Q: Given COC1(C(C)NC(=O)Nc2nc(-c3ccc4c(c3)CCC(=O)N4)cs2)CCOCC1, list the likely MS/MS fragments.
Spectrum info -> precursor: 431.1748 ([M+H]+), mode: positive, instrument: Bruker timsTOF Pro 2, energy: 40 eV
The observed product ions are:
Tall (30-100%): 246.0700, 272.0494
Medium (5-30%): 111.0807, 128.1075, 274.0469, 289.0758
Short (0-5%): 230.0389, 248.0677
